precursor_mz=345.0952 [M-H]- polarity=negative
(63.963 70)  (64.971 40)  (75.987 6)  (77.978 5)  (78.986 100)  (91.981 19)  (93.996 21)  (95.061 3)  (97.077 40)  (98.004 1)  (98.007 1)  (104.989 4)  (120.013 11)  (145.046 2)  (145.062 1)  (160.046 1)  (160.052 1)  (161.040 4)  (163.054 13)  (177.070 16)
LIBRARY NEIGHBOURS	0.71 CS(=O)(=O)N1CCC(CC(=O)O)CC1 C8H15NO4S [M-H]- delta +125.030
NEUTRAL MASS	346.1021
CANDIDATE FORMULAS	C14H22N2O4S2 (+1.1 ppm), C13H24ClFO5S (+2.2 ppm), C15H23O5PS (+6.1 ppm); 92 CHNOPSFCl formulas within 10 ppm
FORMULA	C14H22N2O4S2
FRAGMENTS	78.986 CH3O2S-, 64.971 HO2S-, 63.963 O2S-
GROUPS	sulfonamide; benzene ring; piperidine
SMILES	Cc1ccccc1CS(=O)(=O)NC1CCCN(S(C)(=O)=O)C1
INSTRUMENT	Bruker timsTOF Pro 2
COLLISION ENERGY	60 eV
CCS	174.7
